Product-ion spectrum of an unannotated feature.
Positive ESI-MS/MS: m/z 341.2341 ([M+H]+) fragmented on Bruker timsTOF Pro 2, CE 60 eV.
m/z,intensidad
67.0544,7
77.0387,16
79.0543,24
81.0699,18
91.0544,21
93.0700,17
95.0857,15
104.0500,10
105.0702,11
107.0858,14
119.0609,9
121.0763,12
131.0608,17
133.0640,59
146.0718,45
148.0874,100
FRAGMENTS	148.0874 C8H10N3+; 146.0718 C8H8N3+; 133.0640 C9H9O+; 131.0608 C8H7N2+; 93.0700 C7H9+; 91.0544 C7H7+; 81.0699 C6H9+; 79.0543 C6H7+
FORMULA	C20H28N4O
GROUPS	amide; secondary amine; benzene ring; piperidine; pyrazole
SMILES	Cn1ncc2ccc(NC(=O)CC3CCC4(CCNCC4)CC3)cc21
